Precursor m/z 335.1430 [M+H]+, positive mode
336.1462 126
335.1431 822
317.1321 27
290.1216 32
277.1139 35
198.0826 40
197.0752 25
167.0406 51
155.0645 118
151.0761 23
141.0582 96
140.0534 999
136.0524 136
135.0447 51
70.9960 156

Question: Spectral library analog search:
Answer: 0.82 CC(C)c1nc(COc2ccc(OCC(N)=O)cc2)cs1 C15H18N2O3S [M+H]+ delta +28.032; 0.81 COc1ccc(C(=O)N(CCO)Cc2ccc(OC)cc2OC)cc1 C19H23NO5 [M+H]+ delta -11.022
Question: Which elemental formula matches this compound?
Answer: C17H22N2O3S
Question: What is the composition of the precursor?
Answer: C17H23N2O3S+
Question: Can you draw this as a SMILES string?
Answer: COc1cc(C)ccc1OCC(=O)NCc1csc(C(C)C)n1
Question: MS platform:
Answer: Bruker timsTOF Pro 2
Question: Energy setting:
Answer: stepped 20/40/60 eV
Question: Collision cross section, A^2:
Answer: 181.9
